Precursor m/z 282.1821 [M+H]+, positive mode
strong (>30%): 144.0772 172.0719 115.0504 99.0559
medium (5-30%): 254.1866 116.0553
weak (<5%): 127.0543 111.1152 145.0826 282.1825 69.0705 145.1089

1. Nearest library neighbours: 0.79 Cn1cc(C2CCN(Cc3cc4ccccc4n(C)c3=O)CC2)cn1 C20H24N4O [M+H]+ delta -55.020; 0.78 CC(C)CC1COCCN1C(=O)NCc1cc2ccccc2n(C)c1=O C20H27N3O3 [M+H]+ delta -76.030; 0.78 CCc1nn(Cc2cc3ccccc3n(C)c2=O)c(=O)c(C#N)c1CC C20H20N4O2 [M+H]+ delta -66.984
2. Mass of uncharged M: 281.1739
3. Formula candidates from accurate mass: C11H24FN3O4 (-0.9 ppm), C14H23N3O3 (+3.1 ppm), C13H28ClNO3 (-3.4 ppm); 12 CHNOPSFCl formulas within 10 ppm
4. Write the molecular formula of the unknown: C14H23N3O3
5. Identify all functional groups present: amide, lactam, piperazine
6. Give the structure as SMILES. CC1CCCC(NC(=O)C(=O)N2CCNC(=O)C2)CC1
7. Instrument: Bruker timsTOF Pro 2
8. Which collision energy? stepped 20/40/60 eV
9. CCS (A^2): 195.6
